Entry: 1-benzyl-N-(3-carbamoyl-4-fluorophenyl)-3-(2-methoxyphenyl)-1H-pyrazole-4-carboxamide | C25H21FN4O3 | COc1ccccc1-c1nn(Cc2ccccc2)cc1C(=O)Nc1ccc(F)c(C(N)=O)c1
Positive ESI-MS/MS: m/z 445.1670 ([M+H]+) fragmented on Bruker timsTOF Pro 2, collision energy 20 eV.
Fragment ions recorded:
91.0554:7
201.0670:17
265.1344:25
291.1139:84
428.1428:7 (C25H19FN3O3+)
445.1689:100 (C25H22FN4O3+)
